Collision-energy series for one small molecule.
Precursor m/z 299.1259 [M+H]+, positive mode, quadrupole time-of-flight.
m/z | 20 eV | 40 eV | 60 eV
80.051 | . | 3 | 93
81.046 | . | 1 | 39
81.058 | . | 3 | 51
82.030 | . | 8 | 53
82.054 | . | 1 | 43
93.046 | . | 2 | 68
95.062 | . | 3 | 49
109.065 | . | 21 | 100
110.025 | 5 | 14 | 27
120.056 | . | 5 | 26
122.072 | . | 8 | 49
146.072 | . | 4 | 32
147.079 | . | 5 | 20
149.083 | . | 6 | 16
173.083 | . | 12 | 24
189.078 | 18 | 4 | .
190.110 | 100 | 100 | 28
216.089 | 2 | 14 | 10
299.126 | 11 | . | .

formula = C14H14N6O2
name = N-[3-methyl-1-(6-methylpyridazin-3-yl)-1H-pyrazol-5-yl]-2-(1,2-oxazol-3-yl)acetamide
smiles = Cc1ccc(-n2nc(C)cc2NC(=O)Cc2ccon2)nn1
